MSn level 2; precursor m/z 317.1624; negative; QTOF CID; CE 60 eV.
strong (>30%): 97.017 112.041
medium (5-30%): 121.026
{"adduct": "[M-H]-", "formula": "C16H22N4O3", "precursor_ion": "C16H21N4O3-", "groups": "amide, methoxy, pyrazole", "smiles": "COCc1cc(C(=O)Nc2cc(CC3CCCCC3)n[nH]2)no1"}
